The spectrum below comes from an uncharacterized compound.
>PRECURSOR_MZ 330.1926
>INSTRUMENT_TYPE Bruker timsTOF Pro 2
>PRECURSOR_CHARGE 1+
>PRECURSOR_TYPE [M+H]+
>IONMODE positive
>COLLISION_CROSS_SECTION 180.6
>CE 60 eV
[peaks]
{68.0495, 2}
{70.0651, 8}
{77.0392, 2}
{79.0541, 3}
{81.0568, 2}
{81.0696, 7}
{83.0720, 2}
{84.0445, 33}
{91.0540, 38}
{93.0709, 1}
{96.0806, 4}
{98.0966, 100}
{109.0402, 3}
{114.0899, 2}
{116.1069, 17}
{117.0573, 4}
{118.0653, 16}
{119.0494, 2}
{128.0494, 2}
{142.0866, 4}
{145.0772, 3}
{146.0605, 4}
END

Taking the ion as [M+H]+, the neutral mass is 330.1926 - 1.0073 = 329.1853 Da.
With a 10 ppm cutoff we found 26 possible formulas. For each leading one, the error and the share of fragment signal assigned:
C17H23N5O2 +0.5 ppm, 100%
C14H24FN5O3 -3.0 ppm, 98%
C15H22F3N5 +7.9 ppm, 98%
Assigning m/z 142.0866 as C7H12NO2+ works for C17H23N5O2; the same peak has no subformula in C15H22F3N5.
best_formula=C17H23N5O2 ppm_error=+0.5 rdbe=9
Top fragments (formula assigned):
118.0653 C8H8N+, loss of C9H16N4O2
116.1069 C6H14NO+, loss of C11H10N4O
98.0966 C6H12N+, loss of C11H12N4O2
91.0540 C7H7+, loss of C10H17N5O2; benzyl/tropylium
84.0445 C4H6NO+, loss of C13H18N4O
81.0696 C6H9+, loss of C11H15N5O2
70.0651 C4H8N+, loss of C13H16N4O2
Assign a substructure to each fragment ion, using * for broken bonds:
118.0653 *Cc1ccc(CN*)cc1
116.1069 *N1CC(C)OC(C)C1
Pretty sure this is C1C(C)OC(C)CN1C(=O)NCc1ccc(Cn2cncn2)cc1 - formula checks out as C17H23N5O2.
